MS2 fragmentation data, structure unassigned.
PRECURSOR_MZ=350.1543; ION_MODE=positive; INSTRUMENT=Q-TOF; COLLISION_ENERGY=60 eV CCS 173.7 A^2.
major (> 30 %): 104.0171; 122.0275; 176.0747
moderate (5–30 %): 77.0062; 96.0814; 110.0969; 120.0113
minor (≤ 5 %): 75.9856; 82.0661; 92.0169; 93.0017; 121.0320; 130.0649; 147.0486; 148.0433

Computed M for [M+H]+: 350.1543 - 1.0073 = 349.1470
Even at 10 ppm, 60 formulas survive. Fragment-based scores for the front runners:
C14H24FN3O4S -0.4 ppm, 96%
C15H28NO4PS -1.8 ppm, 95%
C16H28ClNO3S -2.3 ppm, 95%
C17H23N3O3S +2.9 ppm, 95%
Coverage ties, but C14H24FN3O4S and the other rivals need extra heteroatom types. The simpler C17H23N3O3S is right (+2.9 ppm; RDBE 8).
The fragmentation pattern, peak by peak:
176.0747 C7H14NO2S+, loss of C10H10N2O
122.0275 C3H8NO2S+, loss of C14H16N2O
120.0113 C3H6NO2S+, loss of C14H18N2O
110.0969 C7H12N+, loss of C10H12N2O3S
104.0171 C3H6NOS+, loss of C14H18N2O2
96.0814 C6H10N+, loss of C11H14N2O3S
77.0062 C2H5OS+, loss of C15H19N3O2
Which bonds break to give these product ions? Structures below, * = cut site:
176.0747 *CN1CCS(=O)(=O)CCC1C
On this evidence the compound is 5-methyl-4-{[3-(2-phenylethyl)-1,2,4-oxadiazol-5-yl]methyl}-1lambda6,4-thiazepane-1,1-dione (C17H23N3O3S), SMILES CC1CCS(=O)(=O)CCN1Cc1nc(CCc2ccccc2)no1.
